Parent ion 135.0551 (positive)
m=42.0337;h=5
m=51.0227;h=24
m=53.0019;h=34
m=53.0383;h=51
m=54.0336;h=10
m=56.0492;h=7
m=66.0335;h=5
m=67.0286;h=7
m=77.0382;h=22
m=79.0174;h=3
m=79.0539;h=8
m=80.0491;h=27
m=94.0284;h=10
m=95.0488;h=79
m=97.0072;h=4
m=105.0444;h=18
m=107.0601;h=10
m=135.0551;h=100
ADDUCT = [M+H-H2O]+
NEUTRAL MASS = 152.0586
FORMULA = C7H8N2O2
RDBE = 5
SMILES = O=C(O)c1cc(C2CC2)[nH]n1
INSTRUMENT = Orbitrap ID-X
COLLISION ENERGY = merged NCE 20/30/45/60
